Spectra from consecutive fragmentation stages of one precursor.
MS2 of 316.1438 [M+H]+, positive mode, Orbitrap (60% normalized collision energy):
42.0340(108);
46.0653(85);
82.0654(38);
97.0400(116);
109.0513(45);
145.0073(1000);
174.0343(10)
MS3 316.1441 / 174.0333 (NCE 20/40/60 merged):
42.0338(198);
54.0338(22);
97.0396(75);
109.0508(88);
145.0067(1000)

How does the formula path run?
C12H22N5O3S+, minus C7H14N2O gives C5H8N3O2S+
{"formula": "C12H21N5O3S", "smiles": "Cn1cc(S(=O)(=O)N2CCC(NC(=O)NCC)CC2)cn1"}
